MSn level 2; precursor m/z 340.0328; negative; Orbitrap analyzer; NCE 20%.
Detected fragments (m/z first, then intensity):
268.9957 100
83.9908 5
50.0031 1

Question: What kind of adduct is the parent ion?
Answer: [M-H]-
Question: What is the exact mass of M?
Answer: 341.0401
Question: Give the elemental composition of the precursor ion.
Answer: C14H12ClFN3O2S-
Question: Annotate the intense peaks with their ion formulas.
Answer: 268.9957 C11H7ClFN2OS-, 83.9908 C3H2NS-
Question: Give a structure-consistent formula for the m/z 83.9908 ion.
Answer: C3H2NS-
Question: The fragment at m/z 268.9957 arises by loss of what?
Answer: C3H5NO
Question: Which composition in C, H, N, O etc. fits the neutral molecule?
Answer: C14H13ClFN3O2S
Question: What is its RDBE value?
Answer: 9
Question: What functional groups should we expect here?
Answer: amide, benzene ring, thiazole, aryl fluoride, aryl chloride
Question: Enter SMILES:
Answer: N(CC)C(=O)c1nc(C(=O)NCc2ccc(F)c(Cl)c2)cs1
